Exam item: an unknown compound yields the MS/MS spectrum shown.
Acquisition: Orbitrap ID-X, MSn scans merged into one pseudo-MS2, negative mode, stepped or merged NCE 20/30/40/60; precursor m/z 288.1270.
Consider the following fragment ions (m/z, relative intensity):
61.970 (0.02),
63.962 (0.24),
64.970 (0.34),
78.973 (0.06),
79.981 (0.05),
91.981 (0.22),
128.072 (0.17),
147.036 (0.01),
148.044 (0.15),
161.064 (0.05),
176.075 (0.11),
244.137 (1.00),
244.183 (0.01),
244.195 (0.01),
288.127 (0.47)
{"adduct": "[M-H]-", "fragments": "244.137 C12H22NO2S-, 64.970 HO2S-, 63.962 O2S-", "formula": "C13H23NO4S", "smiles": "CC1CN(S(=O)(=O)CC2CCCCC2)CC1C(=O)O"}
